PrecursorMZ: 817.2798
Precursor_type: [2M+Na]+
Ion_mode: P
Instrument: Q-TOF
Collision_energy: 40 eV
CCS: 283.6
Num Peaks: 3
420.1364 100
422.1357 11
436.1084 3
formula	C21H23N3O3S
